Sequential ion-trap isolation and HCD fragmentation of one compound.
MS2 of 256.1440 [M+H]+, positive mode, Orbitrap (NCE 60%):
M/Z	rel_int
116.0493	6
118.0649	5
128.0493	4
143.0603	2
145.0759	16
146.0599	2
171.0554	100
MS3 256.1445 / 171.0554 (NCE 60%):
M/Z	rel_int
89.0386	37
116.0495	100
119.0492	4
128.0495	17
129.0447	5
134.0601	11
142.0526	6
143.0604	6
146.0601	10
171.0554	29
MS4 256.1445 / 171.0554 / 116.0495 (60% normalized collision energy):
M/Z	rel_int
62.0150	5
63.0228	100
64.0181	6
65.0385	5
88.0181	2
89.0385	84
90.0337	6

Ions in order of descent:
C15H18N3O+, minus C5H11N gives C10H7N2O+, minus C2HNO gives C8H6N+
Formula	C15H17N3O
Smiles	O=C(Nc1cnc2ccccc2c1)NC1CCCC1
